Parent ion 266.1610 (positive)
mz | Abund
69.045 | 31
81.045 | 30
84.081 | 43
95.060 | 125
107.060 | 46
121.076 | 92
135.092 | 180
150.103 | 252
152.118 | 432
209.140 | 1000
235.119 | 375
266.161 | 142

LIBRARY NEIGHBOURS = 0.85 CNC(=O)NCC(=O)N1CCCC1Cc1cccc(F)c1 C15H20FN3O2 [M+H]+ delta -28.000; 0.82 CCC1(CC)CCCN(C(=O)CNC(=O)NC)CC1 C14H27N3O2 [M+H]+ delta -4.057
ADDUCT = [M+H]+
NEUTRAL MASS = 265.1539
FORMULA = C12H19N5O2
FRAGMENTS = 235.119 C11H15N4O2+; 209.140 C10H17N4O+; 152.118 C8H14N3+; 150.103 C8H12N3+; 135.092 C8H11N2+; 121.076 C7H9N2+; 107.060 C6H7N2+; 95.060 C5H7N2+
RDBE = 6
SMILES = CNC(=O)NCC(=O)N1CCC(c2cnc[nH]2)CC1
NAME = 1-{2-[4-(1H-imidazol-4-yl)piperidin-1-yl]-2-oxoethyl}-3-methylurea
INSTRUMENT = Orbitrap ID-X
COLLISION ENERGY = NCE 15/20/60 merged
